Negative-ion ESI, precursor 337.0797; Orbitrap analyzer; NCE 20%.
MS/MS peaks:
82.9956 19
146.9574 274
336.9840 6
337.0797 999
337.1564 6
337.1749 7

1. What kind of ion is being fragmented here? [M-H]-
2. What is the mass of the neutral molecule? 338.0871
3. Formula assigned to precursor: C14H17N4O2S2-
4. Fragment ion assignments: 146.9574 C4H3O2S2-
5. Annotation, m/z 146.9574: C4H3O2S2-
6. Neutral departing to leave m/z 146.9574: C10H14N4
7. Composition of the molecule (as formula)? C14H18N4O2S2
8. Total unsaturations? 8
9. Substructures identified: sulfonamide; pyrrolidine; thiophene; pyrimidine
10. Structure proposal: Cc1nc(N2CCCC2)nc(C)c1NS(=O)(=O)c1cccs1
